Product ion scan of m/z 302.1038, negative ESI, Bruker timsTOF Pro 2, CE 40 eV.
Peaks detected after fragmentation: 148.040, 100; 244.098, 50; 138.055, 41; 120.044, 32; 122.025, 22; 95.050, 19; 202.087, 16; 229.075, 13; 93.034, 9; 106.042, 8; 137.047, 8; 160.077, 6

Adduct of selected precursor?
[M-H]-
Which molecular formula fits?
C16H17NO5
Which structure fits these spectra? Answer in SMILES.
Cc1cc(C(=O)NCc2cccc(OCC(=O)O)c2)c(C)o1
Compound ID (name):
2-(3-{[(2,5-dimethylfuran-3-yl)formamido]methyl}phenoxy)acetic acid
